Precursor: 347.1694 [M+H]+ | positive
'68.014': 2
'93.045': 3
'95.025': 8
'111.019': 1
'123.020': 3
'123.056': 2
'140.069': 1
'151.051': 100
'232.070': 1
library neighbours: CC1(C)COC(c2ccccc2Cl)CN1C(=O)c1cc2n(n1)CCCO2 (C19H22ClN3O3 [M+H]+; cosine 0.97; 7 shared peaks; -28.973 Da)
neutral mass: 346.1617
formula: C15H21F3N4O2
smiles: CC1CN(C(=O)c2cc3n(n2)CCCO3)CC(C)N1CC(F)(F)F
instrument: Bruker timsTOF Pro 2
collision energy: 60 eV
ccs: 175.9
